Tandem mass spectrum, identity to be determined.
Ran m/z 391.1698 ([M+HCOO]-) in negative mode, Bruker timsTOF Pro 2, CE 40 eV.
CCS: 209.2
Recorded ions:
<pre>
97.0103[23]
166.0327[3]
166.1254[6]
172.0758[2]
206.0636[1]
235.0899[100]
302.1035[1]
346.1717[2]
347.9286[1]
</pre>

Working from [M+HCOO]-: M = 391.1698 - 44.9982 = 346.1716 Da.
Mass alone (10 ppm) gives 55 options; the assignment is C19H26N2O2S, error +0.3 ppm, RDBE 8.
Here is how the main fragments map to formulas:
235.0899 C12H15N2OS-, loss of C8H12O3
166.1254 C10H16NO-, loss of C10H11NO3S
166.0327 C8H8NOS-, loss of C12H19NO3
97.0103 C5H5S-, loss of C15H22N2O4
Confirmed: Cc1cc(C(=O)NC2CC3CN(C(=O)CC4CC4(C)C)CC32)cs1 (C19H26N2O2S).
Any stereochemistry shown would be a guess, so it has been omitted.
